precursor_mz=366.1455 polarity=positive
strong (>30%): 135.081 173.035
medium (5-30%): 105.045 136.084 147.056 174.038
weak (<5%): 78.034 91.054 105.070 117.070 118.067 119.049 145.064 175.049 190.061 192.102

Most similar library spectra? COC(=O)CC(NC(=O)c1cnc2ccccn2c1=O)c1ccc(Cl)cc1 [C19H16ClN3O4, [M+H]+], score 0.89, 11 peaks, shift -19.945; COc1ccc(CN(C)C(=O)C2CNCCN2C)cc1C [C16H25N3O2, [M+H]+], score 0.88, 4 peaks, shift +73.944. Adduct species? [M+H]+. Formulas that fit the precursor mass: C20H19N3O4 (+1.8 ppm), C18H21F2N3OS (+2.4 ppm), C19H24ClNO4 (-3.2 ppm), C11H25ClFN3O7 (+4.7 ppm), C16H25ClFNO5 (-6.3 ppm); 88 CHNOPSFCl formulas within 10 ppm. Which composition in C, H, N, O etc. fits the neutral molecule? C20H19N3O4. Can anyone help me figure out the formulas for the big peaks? 173.035 C9H5N2O2+; 147.056 C8H7N2O+; 135.081 C9H11O+; 91.054 C7H7+. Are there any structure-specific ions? 91.054 = benzyl/tropylium. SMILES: COC(=O)CC(NC(=O)c1cnc2ccccn2c1=O)c1ccc(C)cc1. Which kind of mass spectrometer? Bruker timsTOF Pro 2. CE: 40 eV. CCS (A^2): 196.6.
